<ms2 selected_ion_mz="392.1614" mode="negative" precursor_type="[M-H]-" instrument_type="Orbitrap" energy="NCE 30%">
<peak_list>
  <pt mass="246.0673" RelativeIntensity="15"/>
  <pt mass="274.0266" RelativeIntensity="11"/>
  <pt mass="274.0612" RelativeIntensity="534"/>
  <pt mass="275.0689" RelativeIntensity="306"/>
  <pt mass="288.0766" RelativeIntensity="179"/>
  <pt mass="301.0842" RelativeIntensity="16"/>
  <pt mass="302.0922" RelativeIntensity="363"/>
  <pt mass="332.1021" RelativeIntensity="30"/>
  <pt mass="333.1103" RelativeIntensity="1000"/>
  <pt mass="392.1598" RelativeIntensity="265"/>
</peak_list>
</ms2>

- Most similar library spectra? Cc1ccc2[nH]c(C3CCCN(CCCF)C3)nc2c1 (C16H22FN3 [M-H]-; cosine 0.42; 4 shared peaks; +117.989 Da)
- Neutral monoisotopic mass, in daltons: 393.1689
- From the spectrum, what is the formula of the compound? C22H23N3O4
- Interpreted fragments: 302.0922 C18H12N3O2-, 288.0766 C17H10N3O2-, 274.0612 C16H8N3O2-
- What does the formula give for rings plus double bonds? 13
- Superclass/class: Organoheterocyclic compounds > Diazanaphthalenes > Benzodiazines
- List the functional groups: methoxy, aniline nitrogen, benzene ring, pyrimidine, alkyne
- Give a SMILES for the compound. C#Cc1cccc(Nc2ncnc3cc(OCCOC)c(OCCOC)cc23)c1
- Substance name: Erlotinib
